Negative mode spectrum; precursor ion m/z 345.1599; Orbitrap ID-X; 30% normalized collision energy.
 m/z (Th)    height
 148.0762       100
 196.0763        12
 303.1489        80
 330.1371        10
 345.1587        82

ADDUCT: [M-H]-
NEUTRAL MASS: 346.1681
CANDIDATE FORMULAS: C11H24F2N4O6 (+2.3 ppm), C22H22N2O2 (-2.7 ppm), C14H24ClFN6O (-3.6 ppm); 26 CHNOPSFCl formulas within 5 ppm
FORMULA: C22H22N2O2
PRECURSOR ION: C22H21N2O2-
FRAGMENTS: 330.1371 C21H18N2O2-; 303.1489 C20H19N2O-; 196.0763 C13H10NO-; 148.0762 C9H10NO-
GROUPS: amide, benzene ring
SMILES: CC(=O)Nc1ccc(C)c(C(=O)NC(C)c2cccc3ccccc23)c1
NAME: PLpro inhibitor
